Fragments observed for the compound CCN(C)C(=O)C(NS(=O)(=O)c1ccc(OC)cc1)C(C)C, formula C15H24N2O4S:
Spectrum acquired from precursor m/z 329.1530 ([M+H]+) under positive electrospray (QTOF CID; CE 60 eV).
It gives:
MAJOR (>30%):
77.0388,92.0260,107.0493,123.0444
MODERATE (5-30%):
79.0544,95.0495
MINOR (<5%):
135.0562,155.0166
